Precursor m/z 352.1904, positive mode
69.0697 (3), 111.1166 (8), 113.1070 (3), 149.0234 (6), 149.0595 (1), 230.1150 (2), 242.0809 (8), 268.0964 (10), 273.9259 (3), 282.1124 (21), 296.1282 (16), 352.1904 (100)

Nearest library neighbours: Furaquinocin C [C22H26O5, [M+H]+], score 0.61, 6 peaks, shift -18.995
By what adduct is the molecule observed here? [M+H]+
Candidate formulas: C22H25NO3 (-0.9 ppm), C14H29N3O5S (+0.9 ppm), C14H27ClFN5O2 (-1.7 ppm), C16H26N5O2P (+2.0 ppm), C17H34ClNS2 (+2.9 ppm); 20 CHNOPSFCl formulas within 5 ppm
From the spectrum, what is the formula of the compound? C22H25NO3
Class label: Benzenoids > Tetralins
Best-matching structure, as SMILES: CC1(C)CCC(C)(C)c2cc(NC(=O)c3ccc(C(=O)O)cc3)ccc21
Compound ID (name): Tamibarotene
Instrument: Orbitrap ID-X
CE: NCE 20
